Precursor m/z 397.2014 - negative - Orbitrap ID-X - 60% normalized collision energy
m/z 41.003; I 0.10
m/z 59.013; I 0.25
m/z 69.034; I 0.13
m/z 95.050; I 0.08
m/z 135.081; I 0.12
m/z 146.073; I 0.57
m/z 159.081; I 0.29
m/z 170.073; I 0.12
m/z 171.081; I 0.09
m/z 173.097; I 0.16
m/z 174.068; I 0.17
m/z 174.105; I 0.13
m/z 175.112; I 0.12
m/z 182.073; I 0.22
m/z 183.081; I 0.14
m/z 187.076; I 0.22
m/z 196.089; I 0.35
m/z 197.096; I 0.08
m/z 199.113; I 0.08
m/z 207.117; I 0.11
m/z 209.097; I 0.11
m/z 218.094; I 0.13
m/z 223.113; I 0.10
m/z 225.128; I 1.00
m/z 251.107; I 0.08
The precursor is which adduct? [M-H]-. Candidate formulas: C24H30O5 (-1.6 ppm), C12H28ClFN10O2 (+4.4 ppm), C21H31FO6 (-4.5 ppm); 40 CHNOPSFCl formulas within 5 ppm. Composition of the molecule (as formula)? C24H30O5. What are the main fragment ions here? 225.128 C16H17O-; 196.089 C14H12O-; 187.076 C12H11O2-; 182.073 C13H10O-; 174.068 C11H10O2-; 159.081 C11H11O-; 146.073 C10H10O-; 59.013 C2H3O2-. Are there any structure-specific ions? 59.013 = acetate or sugar cross-ring ion. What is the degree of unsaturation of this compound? 10. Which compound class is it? Lipids and lipid-like molecules > Fatty Acyls > Fatty alcohols. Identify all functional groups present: carboxylic acid, alcohol, benzene ring, alkyne. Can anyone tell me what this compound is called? beraprost. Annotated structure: CC#CCC(C)C(O)C=CC1C(O)CC2Oc3c(CCCC(=O)O)cccc3C21.
